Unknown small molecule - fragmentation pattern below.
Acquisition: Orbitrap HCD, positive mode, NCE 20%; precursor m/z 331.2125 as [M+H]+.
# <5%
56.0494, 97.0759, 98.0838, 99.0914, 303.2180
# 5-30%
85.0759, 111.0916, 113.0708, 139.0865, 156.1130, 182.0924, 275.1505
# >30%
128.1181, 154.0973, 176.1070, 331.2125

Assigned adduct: [M+H]+. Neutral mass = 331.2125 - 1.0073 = 330.2052 Da.
For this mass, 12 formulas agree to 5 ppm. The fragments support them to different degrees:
C18H26N4O2 -1.1 ppm, 100%
C9H28FN8O2P -1.4 ppm, 48%
C11H23FN10O +3.6 ppm, 92%
C15H27FN4O3 -4.5 ppm, 79%
The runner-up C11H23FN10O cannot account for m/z 275.1505, which C18H26N4O2 explains as C14H19N4O2+.
Assigned: C18H26N4O2; ppm error -1.1; rings + double bonds 8.
Explained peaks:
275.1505 C14H19N4O2+, loss of butene (C4H8)
182.0924 C8H12N3O2+, loss of C10H15N
176.1070 C11H14NO+, loss of C7H13N3O
156.1130 C7H14N3O+, loss of C11H13NO
154.0973 C7H12N3O+, loss of C11H15NO
139.0865 C7H11N2O+, loss of C11H16N2O
128.1181 C6H14N3+, loss of C12H13NO2
111.0916 C6H11N2+, loss of C12H16N2O2
85.0759 C4H9N2+, loss of C14H18N2O2
Substructures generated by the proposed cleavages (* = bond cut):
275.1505 *c1ccc(NC(=O)N2CC(N3CCNC(=O)C3)C2)cc1
182.0924 *C(=O)N1CC(N2CCNC(=O)C2)C1
176.1070 *C(=O)Nc1ccc(C(C)(C)C)cc1
156.1130 *N1CC(N2CCNC(=O)C2)C1
Identified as c1cc(NC(=O)N2CC(N3CCNC(=O)C3)C2)ccc1C(C)(C)C (molecular formula C18H26N4O2).
